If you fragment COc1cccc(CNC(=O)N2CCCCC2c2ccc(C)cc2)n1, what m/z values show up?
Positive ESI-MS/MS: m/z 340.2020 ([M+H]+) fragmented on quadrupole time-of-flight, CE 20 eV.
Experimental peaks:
INTENSE (over 30%): 165.066, 176.144
MODERATE (5 to 30%): 119.050, 122.060, 139.087, 202.123, 340.202
FAINT (up to 5%): 159.117
CCS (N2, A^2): 183.3
